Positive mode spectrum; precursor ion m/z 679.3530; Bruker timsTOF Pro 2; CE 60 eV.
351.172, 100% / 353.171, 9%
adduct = [2M+Na]+
formula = C16H28N2O3S
